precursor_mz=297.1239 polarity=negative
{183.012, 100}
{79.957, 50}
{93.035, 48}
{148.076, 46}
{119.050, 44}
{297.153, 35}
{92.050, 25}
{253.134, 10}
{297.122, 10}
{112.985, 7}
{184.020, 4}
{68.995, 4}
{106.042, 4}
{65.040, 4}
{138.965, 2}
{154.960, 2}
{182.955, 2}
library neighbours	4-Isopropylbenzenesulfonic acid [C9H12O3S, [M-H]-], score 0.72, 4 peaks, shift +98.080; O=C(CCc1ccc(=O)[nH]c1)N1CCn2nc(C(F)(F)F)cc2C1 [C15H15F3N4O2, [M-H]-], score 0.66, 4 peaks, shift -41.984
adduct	[M-H]-
neutral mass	298.1317
formula	C17H18N2O3
fragments	148.076 C9H10NO-; 119.050 C8H7O-; 93.035 C6H5O-
smiles	O=C(O)c1cccc2c1OCCN(CCc1cccnc1)C2
instrument	Orbitrap ID-X, MSn scans merged into one pseudo-MS2
collision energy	stepped or merged NCE 20/40/45/60
